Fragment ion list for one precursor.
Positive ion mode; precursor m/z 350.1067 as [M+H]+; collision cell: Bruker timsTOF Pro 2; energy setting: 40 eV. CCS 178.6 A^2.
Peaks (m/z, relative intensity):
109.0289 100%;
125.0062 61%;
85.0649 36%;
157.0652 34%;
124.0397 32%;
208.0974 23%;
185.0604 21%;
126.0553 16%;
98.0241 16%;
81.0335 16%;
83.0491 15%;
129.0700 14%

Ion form [M+H]+; neutral M computed as 350.1067 - 1.0073 = 349.0994.
formula_candidates=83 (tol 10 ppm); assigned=C17H19NO5S; error=+2.9 ppm; rdbe=9
Explaining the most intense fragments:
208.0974 C11H14NO3+, loss of C6H6O2S
125.0062 C6H5OS+, loss of C11H15NO4
124.0397 C6H6NO2+, loss of C11H14O3S
109.0289 C6H5O2+, loss of C11H15NO3S
85.0649 C5H9O+, loss of C12H11NO4S
Give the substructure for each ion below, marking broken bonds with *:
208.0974 *Cc1ccoc1C(=O)NCC1CCCO1
109.0289 *Cc1ccoc1C(*)=O
85.0649 *CC1CCCO1
The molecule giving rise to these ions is O=C(NCC1CCCO1)c1occc1CS(=O)(=O)c1ccccc1 (C17H19NO5S).
Other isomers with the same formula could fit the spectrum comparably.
